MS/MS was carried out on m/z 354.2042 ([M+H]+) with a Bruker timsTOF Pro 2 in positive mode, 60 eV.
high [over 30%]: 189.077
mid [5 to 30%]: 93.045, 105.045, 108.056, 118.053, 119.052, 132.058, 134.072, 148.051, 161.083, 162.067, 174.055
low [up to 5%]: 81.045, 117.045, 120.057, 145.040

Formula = C18H23N7O
Smiles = Cc1nn(C)c(-n2cccn2)c1C(=O)N1CCC(c2ccnn2C)CC1
